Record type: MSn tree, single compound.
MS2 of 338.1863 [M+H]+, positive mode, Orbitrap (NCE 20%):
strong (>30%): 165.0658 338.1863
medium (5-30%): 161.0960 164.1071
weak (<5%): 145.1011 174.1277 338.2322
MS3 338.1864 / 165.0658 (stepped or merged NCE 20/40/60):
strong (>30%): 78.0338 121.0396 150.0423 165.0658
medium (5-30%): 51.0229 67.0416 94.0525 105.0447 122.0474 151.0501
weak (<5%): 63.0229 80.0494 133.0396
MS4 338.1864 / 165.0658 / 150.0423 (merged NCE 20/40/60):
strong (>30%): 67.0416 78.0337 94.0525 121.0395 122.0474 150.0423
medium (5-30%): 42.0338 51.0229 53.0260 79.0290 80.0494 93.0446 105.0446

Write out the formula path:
C20H24N3O2+, minus C12H15N gives C8H9N2O2+, minus CH3 gives C7H6N2O2+
Formula: C20H23N3O2
Smiles: COc1ccc(NC(=O)N2CC3(CCC3)C2c2ccccc2)c(C)n1
